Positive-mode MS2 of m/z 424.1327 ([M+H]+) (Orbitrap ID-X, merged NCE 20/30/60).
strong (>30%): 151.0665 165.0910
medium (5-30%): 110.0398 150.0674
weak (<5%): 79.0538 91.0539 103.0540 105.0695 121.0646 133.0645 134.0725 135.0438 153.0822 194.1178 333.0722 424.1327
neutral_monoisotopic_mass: 423.1264. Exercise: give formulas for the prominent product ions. 165.0910 C10H13O2+; 151.0665 C8H8FN2+; 133.0645 C9H9O+; 110.0398 C6H5FN+; 105.0695 C8H9+. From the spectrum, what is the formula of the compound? C19H22FN3O5S. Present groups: amide, methoxy, aniline nitrogen, sulfonamide, benzene ring, aryl fluoride. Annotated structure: COc1ccc(CCNC(=O)CN2c3cc(F)ccc3N(C)S2(=O)=O)cc1OC. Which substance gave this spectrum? N-(3,4-dimethoxyphenethyl)-2-(6-fluoro-3-methyl-2,2-dioxidobenzo[c][1,2,5]thiadiazol-1(3H)-yl)acetamide.
